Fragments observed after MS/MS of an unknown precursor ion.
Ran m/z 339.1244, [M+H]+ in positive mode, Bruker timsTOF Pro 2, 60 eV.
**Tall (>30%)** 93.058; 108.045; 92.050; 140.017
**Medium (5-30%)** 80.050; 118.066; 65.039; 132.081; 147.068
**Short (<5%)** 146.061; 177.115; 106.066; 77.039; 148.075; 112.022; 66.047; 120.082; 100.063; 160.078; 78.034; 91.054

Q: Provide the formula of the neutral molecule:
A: C13H18N6O3S
Q: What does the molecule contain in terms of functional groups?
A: amide, sulfonamide, benzene ring
Q: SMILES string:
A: CCC(C)C(=O)Nc1ccc(S(=O)(=O)Nc2nnn(C)n2)cc1
